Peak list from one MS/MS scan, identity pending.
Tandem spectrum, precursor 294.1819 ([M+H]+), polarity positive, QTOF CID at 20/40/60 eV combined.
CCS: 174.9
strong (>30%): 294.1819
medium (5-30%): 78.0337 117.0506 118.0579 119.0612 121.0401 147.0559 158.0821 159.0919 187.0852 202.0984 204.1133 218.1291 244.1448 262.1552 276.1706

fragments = 276.1706 C15H22N3O2+, 262.1552 C14H20N3O2+, 244.1448 C14H18N3O+, 218.1291 C12H16N3O+, 204.1133 C11H14N3O+, 147.0559 C8H7N2O+, 121.0401 C6H5N2O+, 119.0612 C7H7N2+
formula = C15H23N3O3
groups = amide; alcohol; methoxy; aniline nitrogen; pyridine; pyrrolidine
smiles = CCCNC(=O)c1ccc(N2CC(OC)CC2CO)nc1
